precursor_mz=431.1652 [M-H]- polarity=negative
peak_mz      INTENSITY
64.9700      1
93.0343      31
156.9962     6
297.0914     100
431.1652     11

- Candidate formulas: C22H28N2O5S (+1.4 ppm), C25H25ClN4O (+1.8 ppm), C17H26ClF5N4O (+2.2 ppm), C24H30Cl2N2O (-2.4 ppm), C25H33ClS2 (+2.9 ppm); 89 CHNOPSFCl formulas within 5 ppm
- Top-ranked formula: C22H28N2O5S
- What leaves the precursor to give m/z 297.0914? C9H10O
- SMILES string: COc1ccc(CCS(=O)(=O)NCC2CCN(C(=O)Oc3ccccc3)CC2)cc1
- Which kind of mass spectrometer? Orbitrap ID-X
- Which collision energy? NCE 15%
